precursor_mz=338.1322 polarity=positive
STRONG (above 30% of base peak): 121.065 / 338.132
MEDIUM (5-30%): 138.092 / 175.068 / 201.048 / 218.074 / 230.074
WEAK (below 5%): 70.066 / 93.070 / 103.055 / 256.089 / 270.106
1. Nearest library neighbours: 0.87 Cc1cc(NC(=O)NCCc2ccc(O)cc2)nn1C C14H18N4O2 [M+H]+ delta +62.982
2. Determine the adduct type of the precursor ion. [M+H]+
3. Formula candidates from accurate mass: C16H17F2N3O3 (+3.3 ppm), C11H17F6N3O2 (+7.2 ppm), C14H25FNO3PS (-8.2 ppm); 58 CHNOPSFCl formulas within 10 ppm
4. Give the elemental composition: C16H17F2N3O3
5. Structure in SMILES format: O=C(Nc1cccc(OCC(F)F)n1)N1CCCC1c1ccco1
6. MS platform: Bruker timsTOF Pro 2
7. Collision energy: 20 eV
